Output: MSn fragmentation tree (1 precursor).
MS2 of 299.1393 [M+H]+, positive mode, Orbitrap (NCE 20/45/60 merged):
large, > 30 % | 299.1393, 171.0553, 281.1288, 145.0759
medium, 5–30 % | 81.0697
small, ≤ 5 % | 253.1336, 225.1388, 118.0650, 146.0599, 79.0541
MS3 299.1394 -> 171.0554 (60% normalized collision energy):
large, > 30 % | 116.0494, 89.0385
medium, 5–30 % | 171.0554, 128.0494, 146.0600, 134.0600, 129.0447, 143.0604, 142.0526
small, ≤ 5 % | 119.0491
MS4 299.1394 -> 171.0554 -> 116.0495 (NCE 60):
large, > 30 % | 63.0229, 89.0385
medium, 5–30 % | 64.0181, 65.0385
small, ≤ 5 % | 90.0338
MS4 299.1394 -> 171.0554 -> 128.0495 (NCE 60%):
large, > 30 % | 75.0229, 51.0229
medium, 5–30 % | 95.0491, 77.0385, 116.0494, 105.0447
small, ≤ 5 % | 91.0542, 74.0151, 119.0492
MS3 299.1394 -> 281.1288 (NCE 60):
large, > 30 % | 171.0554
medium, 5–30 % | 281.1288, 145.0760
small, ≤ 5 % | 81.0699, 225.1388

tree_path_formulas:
C17H19N2O3+ -(C7H12O2)-> C10H7N2O+ -(C2HNO)-> C8H6N+
C17H19N2O3+ -(C7H12O2)-> C10H7N2O+ -(CHNO)-> C9H6N+
C17H19N2O3+ -(H2O)-> C17H17N2O2+
{"formula": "C17H18N2O3", "smiles": "O=C(O)C1CCCCC1C(=O)Nc1cnc2ccccc2c1"}
